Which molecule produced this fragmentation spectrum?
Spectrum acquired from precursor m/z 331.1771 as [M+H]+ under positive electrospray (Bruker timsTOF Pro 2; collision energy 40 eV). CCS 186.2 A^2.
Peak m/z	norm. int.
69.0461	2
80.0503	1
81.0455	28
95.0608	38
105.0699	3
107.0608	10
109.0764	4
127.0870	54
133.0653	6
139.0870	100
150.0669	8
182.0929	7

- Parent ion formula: C17H23N4O3+
- Going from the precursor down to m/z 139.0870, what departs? C10H12N2O2
- Which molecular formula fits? C17H22N4O3
- Count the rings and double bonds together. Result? 9
- Which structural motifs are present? methoxy, urea, benzene ring, pyrazole
- Tentative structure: COCCn1cc(CNC(=O)NC2COc3ccccc3C2)cn1
